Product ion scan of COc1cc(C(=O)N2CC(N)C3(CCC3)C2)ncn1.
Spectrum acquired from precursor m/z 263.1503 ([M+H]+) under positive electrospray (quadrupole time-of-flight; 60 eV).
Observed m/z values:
pic 68.0496 / 11 C4H6N+
pic 77.0392 / 100 C6H5+
pic 78.0479 / 9 C6H6+
pic 79.0549 / 64 C6H7+
pic 80.0502 / 96 C5H6N+
pic 81.0575 / 6 C5H7N+
pic 81.0698 / 18 C6H9+
pic 82.0297 / 66 C4H4NO+
pic 82.0672 / 10 C5H8N+
pic 91.0549 / 87 C7H7+
pic 93.0436 / 7 C5H5N2+
pic 94.0413 / 26 C4H4N3+
pic 94.0659 / 27 C6H8N+
pic 107.0740 / 6 C7H9N+
pic 109.0398 / 26 C5H5N2O+
pic 133.0894 / 7
